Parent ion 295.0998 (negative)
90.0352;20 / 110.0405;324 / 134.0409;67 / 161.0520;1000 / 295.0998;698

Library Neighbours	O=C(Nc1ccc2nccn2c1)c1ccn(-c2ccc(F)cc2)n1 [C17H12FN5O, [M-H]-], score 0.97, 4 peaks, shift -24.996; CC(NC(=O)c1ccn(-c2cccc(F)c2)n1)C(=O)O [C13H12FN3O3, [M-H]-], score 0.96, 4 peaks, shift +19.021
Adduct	[M-H]-
Formula	C16H13FN4O
Fragments	161.0520 C9H6FN2-
Groups	amide; benzene ring; pyridine; pyrazole; aryl fluoride
Smiles	Cc1cncc(NC(=O)c2ccn(-c3ccc(F)cc3)n2)c1
Instrument	Bruker timsTOF Pro 2
Collision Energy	20/40/60 eV combined
Ccs	176.3
